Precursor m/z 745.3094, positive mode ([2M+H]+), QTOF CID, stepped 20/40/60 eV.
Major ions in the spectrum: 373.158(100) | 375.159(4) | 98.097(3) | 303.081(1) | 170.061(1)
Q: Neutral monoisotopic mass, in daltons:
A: 372.1508
Q: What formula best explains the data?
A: C20H24N2O3S
Q: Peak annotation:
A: 98.097 C6H12N+
Q: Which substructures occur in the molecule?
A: amide; sulfonamide; benzene ring
Q: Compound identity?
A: 3-(azepane-1-sulfonyl)-N-(2-methylphenyl)benzamide
Q: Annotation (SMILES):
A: c1ccc(NC(=O)c2cccc(S(=O)(=O)N3CCCCCC3)c2)c(C)c1
